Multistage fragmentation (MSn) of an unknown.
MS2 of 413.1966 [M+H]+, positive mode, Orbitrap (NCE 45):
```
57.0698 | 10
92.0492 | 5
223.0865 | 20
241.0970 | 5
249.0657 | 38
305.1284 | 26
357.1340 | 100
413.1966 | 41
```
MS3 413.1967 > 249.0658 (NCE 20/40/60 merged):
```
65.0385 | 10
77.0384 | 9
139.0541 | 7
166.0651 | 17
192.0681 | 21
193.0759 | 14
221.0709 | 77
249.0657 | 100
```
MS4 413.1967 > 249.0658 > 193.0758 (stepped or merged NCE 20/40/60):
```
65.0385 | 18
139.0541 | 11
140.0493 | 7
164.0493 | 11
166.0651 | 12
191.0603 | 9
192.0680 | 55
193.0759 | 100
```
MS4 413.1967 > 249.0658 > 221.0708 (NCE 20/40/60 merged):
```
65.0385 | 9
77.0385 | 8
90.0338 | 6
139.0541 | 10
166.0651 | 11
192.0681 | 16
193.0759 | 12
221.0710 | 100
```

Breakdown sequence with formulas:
C25H25N4O2+ -(C10H16N2)-> C15H9N2O2+ -(C2O2)-> C13H9N2+
C25H25N4O2+ -(C10H16N2)-> C15H9N2O2+ -(CO)-> C14H9N2O+
formula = C25H24N4O2
name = 4-[4-(2-METHYLPROPYL)-3-OXO-3,4-DIHYDROQUINOXALIN-2-YL]-N-[(PYRIDIN-4-YL)METHYL]BENZAMIDE
smiles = c1cc(-c2nc3ccccc3n(CC(C)C)c2=O)ccc1C(=O)NCc1ccncc1
